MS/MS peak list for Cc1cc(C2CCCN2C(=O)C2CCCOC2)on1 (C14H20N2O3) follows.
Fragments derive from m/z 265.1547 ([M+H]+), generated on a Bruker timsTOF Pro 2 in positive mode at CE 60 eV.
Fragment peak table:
tall (>30%): 70.0655 [C4H8N+],82.0288 [C4H4NO+] | medium (5-30%): 65.0388 [C5H5+],67.0544 [C5H7+],77.0394 [C6H5+],79.0543 [C6H7+],80.0492 [C5H6N+],84.0450 [C4H6NO+],93.0569 [C6H7N+],94.0651 [C6H8N+],95.0492 [C6H7O+],108.0811 [C7H10N+]
Collision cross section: 158.3
